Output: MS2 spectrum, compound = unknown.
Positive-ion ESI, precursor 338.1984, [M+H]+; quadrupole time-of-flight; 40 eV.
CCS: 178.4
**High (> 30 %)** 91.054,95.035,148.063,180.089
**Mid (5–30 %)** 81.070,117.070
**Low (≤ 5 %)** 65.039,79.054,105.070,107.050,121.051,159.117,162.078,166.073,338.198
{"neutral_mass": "337.1903", "precursor_ion": "C19H24N5O+", "fragments": "180.089 C7H10N5O+, 148.063 C6H6N5+, 117.070 C9H9+, 91.054 C7H7+, 81.070 C6H9+", "formula": "C19H23N5O", "rdbe": "11", "groups": "methoxy; aniline nitrogen; benzene ring; pyrimidine", "smiles": "COCc1cc(NCC2(c3ccccc3)CCCC2)n2ncnc2n1"}
